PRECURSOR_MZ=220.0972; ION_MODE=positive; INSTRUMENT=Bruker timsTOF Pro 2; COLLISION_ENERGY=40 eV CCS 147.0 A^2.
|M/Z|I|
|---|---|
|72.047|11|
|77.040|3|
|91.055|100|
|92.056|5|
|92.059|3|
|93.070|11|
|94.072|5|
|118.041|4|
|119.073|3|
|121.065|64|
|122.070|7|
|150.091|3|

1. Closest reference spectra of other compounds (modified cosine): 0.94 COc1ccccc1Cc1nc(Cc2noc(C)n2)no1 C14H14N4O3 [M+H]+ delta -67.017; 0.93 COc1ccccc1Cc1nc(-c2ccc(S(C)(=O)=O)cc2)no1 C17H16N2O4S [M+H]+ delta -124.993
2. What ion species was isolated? [M+H-CH3OH]+
3. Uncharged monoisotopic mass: 251.1158
4. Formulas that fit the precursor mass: C13H17NO4 (+1.5 ppm), C10H18FNO5 (-3.0 ppm), C7H18N5O3P (+5.6 ppm), C11H22FNS2 (-6.5 ppm); 9 CHNOPSFCl formulas within 10 ppm
5. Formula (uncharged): C13H17NO4
6. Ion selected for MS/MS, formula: C12H14NO3+
7. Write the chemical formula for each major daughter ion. 150.091 C9H12NO+; 121.065 C8H9O+; 118.041 C8H6O+; 93.070 C7H9+; 91.055 C7H7+
8. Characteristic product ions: 91.055 = benzyl/tropylium; 77.040 = phenyl
9. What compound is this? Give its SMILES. COC(=O)CCNC(=O)Cc1ccccc1OC
